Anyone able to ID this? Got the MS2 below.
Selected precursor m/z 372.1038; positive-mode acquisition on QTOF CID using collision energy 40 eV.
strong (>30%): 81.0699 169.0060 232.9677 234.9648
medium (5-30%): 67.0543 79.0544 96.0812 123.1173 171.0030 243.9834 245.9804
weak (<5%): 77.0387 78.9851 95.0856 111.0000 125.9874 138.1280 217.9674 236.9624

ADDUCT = [M+H]+
FORMULA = C17H22ClNO4S
SMILES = Clc1ccc(C(=O)OC)c(S(=O)(=O)N2C(C)CC3CCCCC32)c1
NAME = methyl 4-chloro-2-[(2-methyl-octahydro-1H-indol-1-yl)sulfonyl]benzoate
